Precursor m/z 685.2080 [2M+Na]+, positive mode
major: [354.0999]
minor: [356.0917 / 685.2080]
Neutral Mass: 331.1103
Formula: C15H17N5O2S
Instrument: Bruker timsTOF Pro 2
Collision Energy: stepped 20/40/60 eV
Ccs: 250.5
